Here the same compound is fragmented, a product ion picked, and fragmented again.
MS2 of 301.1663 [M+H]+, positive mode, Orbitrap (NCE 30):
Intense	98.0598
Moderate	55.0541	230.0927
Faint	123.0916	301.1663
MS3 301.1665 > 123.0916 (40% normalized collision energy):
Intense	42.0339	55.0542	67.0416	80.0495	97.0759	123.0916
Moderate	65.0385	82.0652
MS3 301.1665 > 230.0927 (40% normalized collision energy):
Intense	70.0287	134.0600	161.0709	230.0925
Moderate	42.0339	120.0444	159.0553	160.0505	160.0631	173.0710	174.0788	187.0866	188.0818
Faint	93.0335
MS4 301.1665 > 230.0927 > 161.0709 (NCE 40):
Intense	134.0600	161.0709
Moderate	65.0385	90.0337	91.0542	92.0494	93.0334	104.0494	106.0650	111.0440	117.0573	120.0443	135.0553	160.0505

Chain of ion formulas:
C16H21N4O2+ -(C9H10N2O2)-> C7H11N2+
C16H21N4O2+ -(C4H9N)-> C12H12N3O2+ -(C3H3NO)-> C9H9N2O+
Q: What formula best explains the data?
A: C16H20N4O2
Q: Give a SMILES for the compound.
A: O=C(N1CCCC1)N1CCN(c2nc3ccccc3o2)CC1
